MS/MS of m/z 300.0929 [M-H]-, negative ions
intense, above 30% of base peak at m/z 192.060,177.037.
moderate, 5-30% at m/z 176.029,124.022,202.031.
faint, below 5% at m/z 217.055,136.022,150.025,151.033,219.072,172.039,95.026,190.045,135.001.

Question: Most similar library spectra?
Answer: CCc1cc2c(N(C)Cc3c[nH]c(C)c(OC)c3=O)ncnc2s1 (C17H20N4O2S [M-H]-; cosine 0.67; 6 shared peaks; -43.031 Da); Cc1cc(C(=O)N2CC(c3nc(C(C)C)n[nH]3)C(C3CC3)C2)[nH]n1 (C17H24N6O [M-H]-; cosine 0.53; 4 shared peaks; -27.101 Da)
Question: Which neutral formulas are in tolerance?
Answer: C14H15N5OS (+1.5 ppm), C11H16FN5O2S (-2.3 ppm), C11H21F2NO2S2 (+6.6 ppm); 36 CHNOPSFCl formulas within 10 ppm
Question: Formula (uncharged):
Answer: C14H15N5OS
Question: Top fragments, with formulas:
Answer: 192.060 C9H10N3S-; 176.029 C8H6N3S-
Question: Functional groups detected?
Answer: thiophene; pyrimidine
Question: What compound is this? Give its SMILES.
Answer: CCc1cc2c(NCc3ccc(=O)[nH]n3)nc(C)nc2s1
Question: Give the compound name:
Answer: 6-[({6-ethyl-2-methylthieno[2,3-d]pyrimidin-4-yl}amino)methyl]-2,3-dihydropyridazin-3-one
Question: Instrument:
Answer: Bruker timsTOF Pro 2
Question: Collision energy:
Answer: 40 eV
Question: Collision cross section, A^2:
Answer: 174.6
